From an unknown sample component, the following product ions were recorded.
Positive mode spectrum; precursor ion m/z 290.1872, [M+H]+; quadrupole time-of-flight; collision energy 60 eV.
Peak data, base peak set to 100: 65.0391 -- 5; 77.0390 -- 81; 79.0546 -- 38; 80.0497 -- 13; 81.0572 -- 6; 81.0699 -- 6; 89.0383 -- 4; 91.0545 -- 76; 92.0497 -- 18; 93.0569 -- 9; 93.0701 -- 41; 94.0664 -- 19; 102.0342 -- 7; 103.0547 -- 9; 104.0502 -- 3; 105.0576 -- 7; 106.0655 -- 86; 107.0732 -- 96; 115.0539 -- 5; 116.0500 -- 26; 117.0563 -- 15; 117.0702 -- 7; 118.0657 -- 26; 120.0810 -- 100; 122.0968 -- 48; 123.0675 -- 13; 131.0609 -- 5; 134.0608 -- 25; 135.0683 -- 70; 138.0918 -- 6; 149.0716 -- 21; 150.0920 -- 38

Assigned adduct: [M+H]+. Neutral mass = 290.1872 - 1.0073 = 289.1799 Da.
Accurate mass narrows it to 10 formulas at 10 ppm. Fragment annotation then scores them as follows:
C9H23N9S +0.7 ppm, 68%
C16H23N3O2 +3.1 ppm, 93%
C11H24ClN7 +6.1 ppm, 44%
C9H20FN9O +8.4 ppm, 84%
C11H21F2N7 -9.4 ppm, 70%
Chosen: C16H23N3O2. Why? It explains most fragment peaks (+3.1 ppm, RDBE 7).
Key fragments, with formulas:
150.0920 C9H12NO+, loss of C7H12N2O
135.0683 C8H9NO+, loss of C8H15N2O
122.0968 C8H12N+, loss of C8H12N2O2
120.0810 C8H10N+, loss of C8H14N2O2
107.0732 C7H9N+, loss of C9H15N2O2
106.0655 C7H8N+, loss of C9H16N2O2
91.0545 C7H7+, loss of C9H17N3O2
79.0546 C6H7+, loss of C10H17N3O2
77.0390 C6H5+, loss of C10H19N3O2
Fragment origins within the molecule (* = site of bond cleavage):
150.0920 *Cc1c(C)cc(C)nc1OC
135.0683 *c1c(C)cc(C)nc1OC
122.0968 *Cc1c(C)cc(C)nc1*
120.0810 *Cc1c(C)cc(C)nc1*
Record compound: 1-[(2-methoxy-4,6-dimethylpyridin-3-yl)methyl]-3,3-bis(prop-2-en-1-yl)urea [C16H23N3O2] C=CCN(CC=C)C(=O)NCc1c(C)cc(C)nc1OC
